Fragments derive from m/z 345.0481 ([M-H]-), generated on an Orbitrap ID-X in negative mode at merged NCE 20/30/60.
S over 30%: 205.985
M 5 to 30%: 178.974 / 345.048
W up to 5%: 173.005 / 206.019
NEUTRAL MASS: 346.0558
FRAGMENTS: 205.985 C8H4N3S2-
FORMULA: C15H14N4O2S2
SMILES: C=CC1OCCC1NC(=O)Nc1nc2ccc3scnc3c2s1
